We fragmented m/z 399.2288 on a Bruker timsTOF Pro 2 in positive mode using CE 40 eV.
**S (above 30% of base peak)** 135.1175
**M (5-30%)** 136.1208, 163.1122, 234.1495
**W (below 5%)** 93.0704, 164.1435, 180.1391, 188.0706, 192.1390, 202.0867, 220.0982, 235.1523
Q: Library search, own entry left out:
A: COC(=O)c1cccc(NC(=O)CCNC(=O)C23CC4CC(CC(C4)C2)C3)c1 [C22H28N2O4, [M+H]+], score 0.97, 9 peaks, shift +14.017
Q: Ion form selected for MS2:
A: [M+H]+
Q: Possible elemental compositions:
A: C23H30N2O4 (+2.4 ppm), C17H31N6O3P (+5.0 ppm), C21H30N6S (-9.4 ppm); 66 CHNOPSFCl formulas within 10 ppm
Q: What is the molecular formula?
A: C23H30N2O4
Q: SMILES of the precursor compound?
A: COC(=O)c1ccc(C)c(NC(=O)CCNC(=O)C23CC4CC(CC(C4)C2)C3)c1
Q: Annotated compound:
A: methyl 3-{3-[(adamantan-1-yl)formamido]propanamido}-4-methylbenzoate
